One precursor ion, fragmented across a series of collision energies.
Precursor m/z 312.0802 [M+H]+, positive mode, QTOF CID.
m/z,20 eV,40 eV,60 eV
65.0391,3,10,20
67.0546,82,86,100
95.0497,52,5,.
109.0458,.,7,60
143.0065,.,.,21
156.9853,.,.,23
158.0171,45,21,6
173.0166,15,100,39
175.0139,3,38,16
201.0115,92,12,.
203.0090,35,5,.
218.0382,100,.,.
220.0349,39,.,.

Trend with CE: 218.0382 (C9H10ClFNO2+) dominant early, 67.0546 (C5H7+) dominant late.
{"fragments": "218.0382 C9H10ClFNO2+, 201.0115 C9H7ClFO2+, 173.0166 C8H7ClFO+, 158.0171 C7H6ClFN+, 156.9853 C7H3ClFO+, 143.0065 C7H5ClF+, 109.0458 C7H6F+, 67.0546 C5H7+", "formula": "C15H15ClFNO3", "smiles": "COC(=O)C(NC(=O)C1CC=CC1)c1ccc(Cl)c(F)c1"}
